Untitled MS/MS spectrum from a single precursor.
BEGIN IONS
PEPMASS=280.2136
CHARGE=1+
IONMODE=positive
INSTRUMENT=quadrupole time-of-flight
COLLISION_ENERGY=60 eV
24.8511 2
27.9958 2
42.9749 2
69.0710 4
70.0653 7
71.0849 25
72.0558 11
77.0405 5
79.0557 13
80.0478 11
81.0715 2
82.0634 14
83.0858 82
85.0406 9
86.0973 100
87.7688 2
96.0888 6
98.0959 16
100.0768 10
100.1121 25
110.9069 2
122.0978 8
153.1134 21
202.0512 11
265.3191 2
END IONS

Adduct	[M+H]+
Neutral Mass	279.2059
Formula	C14H25N5O
Smiles	CCC(CC)NC(=O)Cn1nnnc1C1CCCCC1
